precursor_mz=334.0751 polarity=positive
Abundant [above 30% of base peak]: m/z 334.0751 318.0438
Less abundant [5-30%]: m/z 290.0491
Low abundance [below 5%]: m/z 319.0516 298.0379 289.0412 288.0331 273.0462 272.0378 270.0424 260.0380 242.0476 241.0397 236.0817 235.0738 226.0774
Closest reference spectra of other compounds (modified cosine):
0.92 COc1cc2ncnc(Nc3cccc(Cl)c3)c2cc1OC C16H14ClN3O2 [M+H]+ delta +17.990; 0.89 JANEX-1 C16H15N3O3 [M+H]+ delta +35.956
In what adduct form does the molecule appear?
[M+H]+
Calculate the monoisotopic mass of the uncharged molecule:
333.0680
Assigned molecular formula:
C16H13ClFN3O2
Key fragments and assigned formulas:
318.0438 C15H10ClFN3O2+; 298.0379 C15H9ClN3O2+; 290.0491 C14H10ClFN3O+
State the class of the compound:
Diazanaphthalenes / Benzodiazines
Structure, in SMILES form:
COc1cc2ncnc(Nc3ccc(Cl)cc3F)c2cc1OC
MS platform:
Orbitrap ID-X
CE:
merged NCE 20/60
